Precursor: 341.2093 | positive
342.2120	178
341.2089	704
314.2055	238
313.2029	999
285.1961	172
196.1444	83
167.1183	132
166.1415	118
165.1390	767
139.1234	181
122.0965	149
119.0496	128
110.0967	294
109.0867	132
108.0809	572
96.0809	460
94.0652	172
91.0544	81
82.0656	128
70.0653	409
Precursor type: [M+H]+
Neutral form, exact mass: 340.2012
Candidate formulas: C16H33ClO5 (+1.1 ppm), C10H26ClFN10 (+1.7 ppm), C18H24N6O (+2.5 ppm), C17H28N2O5 (+6.5 ppm), C15H34ClN2O2P (-7.7 ppm); 33 CHNOPSFCl formulas within 10 ppm
Formula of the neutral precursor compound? C18H24N6O
Substructure-indicative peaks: 70.0653 = pyrrolinium (proline/pyrrolidine immonium)
Structure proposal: Cc1ccc(-c2nnn(CC(=O)N3CC4CN(C)CC4(C)C3)n2)cc1
Instrument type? Bruker timsTOF Pro 2
CE: stepped 20/40/60 eV
CCS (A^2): 185.7
